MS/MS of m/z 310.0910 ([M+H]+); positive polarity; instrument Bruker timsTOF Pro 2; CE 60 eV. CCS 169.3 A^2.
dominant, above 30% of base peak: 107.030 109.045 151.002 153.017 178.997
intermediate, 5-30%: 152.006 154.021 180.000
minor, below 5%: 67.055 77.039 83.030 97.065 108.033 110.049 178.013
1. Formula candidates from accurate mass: C13H10F3N5O (-0.1 ppm), C15H16FNO3S (+0.7 ppm), C12H21Cl2N3S (+1.3 ppm), C11H15F3N3O2P (-5.4 ppm), C12H18Cl2FN3O (+8.5 ppm); 47 CHNOPSFCl formulas within 10 ppm
2. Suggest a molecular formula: C15H16FNO3S
3. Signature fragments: 109.045 = fluorobenzyl
4. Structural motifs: amide, alcohol, benzene ring, thiophene, aryl fluoride
5. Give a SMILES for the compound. O=C(NC1(CO)CCOCC1)c1cc2cc(F)ccc2s1
